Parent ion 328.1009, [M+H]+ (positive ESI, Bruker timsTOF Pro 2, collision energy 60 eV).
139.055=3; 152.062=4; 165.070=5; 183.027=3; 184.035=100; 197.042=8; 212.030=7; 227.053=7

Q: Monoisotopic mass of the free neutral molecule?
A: 327.0929
Q: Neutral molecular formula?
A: C18H17NO3S
Q: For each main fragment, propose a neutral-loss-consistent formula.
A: 227.053 C14H11OS+, 212.030 C13H8OS+, 197.042 C13H9S+, 184.035 C12H8S+, 183.027 C12H7S+
Q: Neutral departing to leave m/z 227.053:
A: C4H7NO2
Q: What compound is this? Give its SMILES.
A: Cc1ccc(C(=O)N2CC(C(=O)O)C2)c(Sc2ccccc2)c1
